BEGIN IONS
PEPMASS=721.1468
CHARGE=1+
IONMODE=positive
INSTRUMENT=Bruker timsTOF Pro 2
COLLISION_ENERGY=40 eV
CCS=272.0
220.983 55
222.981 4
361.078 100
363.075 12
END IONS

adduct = [2M+H]+
formula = C18H17ClN2O2S
